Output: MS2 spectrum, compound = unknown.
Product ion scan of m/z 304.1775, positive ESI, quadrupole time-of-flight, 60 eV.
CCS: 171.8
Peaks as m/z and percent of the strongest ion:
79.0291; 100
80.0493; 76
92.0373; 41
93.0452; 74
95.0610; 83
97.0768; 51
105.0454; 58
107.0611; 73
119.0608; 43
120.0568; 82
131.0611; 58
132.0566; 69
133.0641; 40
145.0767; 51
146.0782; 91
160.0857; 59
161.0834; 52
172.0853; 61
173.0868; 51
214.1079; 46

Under [M+H]+, neutral M equals 304.1775 - 1.0073 = 303.1702 Da.
14 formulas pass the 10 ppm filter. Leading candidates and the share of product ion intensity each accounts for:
C15H21N5O2 +2.3 ppm, 89%
C12H25N5O2S -8.8 ppm, 60%
C10H19F2N9 -9.6 ppm, 68%
Top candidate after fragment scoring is C15H21N5O2 at +2.3 ppm with RDBE 8.
The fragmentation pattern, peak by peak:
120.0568 C6H6N3+, loss of C9H16N2O2
95.0610 C5H7N2+, loss of C10H15N3O2
93.0452 C5H5N2+, loss of C10H17N3O2
80.0493 C5H6N+, loss of C10H16N4O2
79.0291 C4H3N2+, loss of C11H19N3O2
Substructure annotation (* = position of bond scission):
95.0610 *n1nc(C)cc1C
93.0452 *n1nc(C)cc1C
Solution: 4-[6-(3,5-dimethyl-1H-pyrazol-1-yl)pyridazin-3-yl]-2-(methoxymethyl)morpholine (C15H21N5O2), SMILES COCC1CN(c2ccc(-n3nc(C)cc3C)nn2)CCO1.
